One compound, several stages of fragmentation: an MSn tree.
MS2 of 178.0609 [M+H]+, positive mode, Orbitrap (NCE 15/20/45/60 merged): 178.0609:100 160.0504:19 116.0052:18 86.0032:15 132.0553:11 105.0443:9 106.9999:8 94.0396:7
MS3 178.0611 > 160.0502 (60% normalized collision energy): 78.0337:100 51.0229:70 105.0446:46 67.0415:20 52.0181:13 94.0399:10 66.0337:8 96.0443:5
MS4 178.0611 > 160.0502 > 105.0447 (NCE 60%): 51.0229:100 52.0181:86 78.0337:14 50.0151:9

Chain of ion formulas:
C8H8N3O2+ -(H2O)-> C8H6N3O+ -(C2HNO)-> C6H5N2+
{"formula": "C8H7N3O2", "smiles": "Cc1c(C(=O)O)cnc2ccnn12"}
